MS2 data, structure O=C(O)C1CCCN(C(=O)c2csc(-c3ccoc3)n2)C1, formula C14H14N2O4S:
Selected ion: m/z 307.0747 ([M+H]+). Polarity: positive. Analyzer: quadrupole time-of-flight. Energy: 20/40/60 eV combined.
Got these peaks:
106.0291 : 13
122.0058 : 4
150.0013 : 17
177.9962 : 100
196.0064 : 4
289.0643 : 23
307.0752 : 40
CCS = 163.8
